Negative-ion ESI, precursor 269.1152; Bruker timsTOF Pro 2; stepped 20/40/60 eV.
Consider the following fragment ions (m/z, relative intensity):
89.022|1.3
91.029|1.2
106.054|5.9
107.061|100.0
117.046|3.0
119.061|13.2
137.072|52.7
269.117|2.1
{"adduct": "[M-H]-", "neutral_mass": "270.1229", "formula": "C13H14N6O", "smiles": "N#Cc1nccnc1NCC1CCOC1c1ncc[nH]1"}
